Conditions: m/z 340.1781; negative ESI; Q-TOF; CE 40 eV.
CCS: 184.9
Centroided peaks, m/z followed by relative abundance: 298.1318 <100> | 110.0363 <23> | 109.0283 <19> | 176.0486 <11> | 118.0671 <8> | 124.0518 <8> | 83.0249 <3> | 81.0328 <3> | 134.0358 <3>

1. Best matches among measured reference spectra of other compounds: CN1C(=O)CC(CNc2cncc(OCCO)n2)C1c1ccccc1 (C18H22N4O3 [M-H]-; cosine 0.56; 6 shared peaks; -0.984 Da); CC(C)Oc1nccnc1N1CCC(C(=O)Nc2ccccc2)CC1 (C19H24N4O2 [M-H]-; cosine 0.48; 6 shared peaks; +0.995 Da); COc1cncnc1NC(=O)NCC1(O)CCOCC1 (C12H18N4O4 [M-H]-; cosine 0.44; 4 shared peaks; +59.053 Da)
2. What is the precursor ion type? [M-H]-
3. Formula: C18H23N5O2
4. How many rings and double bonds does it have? 10
5. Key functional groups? lactam, pyridine
6. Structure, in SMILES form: CC(C)Oc1nccnc1NCC1CC(=O)N(C)C1c1ccncc1
